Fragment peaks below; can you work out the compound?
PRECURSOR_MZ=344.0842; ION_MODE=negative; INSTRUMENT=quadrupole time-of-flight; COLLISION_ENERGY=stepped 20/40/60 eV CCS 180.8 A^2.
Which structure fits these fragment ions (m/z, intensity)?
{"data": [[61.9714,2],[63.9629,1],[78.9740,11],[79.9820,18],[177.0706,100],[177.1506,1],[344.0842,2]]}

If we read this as [M-H]-, the neutral should be 344.0842 + 1.0073 = 345.0915 Da.
Elemental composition C14H20ClN3O3S (+0.2 ppm, RDBE 6), picked from 84 formulas within 10 ppm.
Main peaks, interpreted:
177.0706 C6H13N2O2S-, loss of C8H6ClNO
79.9820 H2NO2S-, loss of C14H17ClN2O
78.9740 HNO2S-, loss of C14H18ClN2O
Which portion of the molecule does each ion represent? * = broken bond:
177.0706 *N1CCC(CS(N)(=O)=O)CC1
79.9820 *S(N)(=O)=O
78.9740 *S(N)(=O)=O
Result: N-[(3-chlorophenyl)methyl]-4-(sulfamoylmethyl)piperidine-1-carboxamide | C14H20ClN3O3S | NS(=O)(=O)CC1CCN(C(=O)NCc2cccc(Cl)c2)CC1
